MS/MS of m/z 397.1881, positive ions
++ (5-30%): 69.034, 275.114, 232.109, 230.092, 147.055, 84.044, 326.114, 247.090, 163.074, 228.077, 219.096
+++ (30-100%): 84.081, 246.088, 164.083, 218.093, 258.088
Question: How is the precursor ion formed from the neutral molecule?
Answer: [M+H]+
Question: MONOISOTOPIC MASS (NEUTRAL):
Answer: 396.1798
Question: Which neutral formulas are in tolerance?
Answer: C21H24N4O4 (+2.7 ppm), C16H30F2N4OS2 (-5.3 ppm), C14H21FN10O3 (+6.6 ppm), C10H25F4N8O2P (+8.6 ppm), C13H25FN6O7 (+10.0 ppm); 100 CHNOPSFCl formulas within 10 ppm
Question: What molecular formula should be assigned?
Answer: C21H24N4O4
Question: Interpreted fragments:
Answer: 258.088 C13H12N3O3+; 246.088 C12H12N3O3+; 218.093 C11H12N3O2+; 164.083 C8H10N3O+; 84.081 C5H10N+
Question: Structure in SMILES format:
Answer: O=C(Nc1ccc(OCc2noc(C3CC3)n2)cc1)C1CC(=O)N(CC2CC2)C1
Question: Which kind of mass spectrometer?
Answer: Bruker timsTOF Pro 2
Question: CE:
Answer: 40 eV
Question: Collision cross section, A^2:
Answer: 193.2
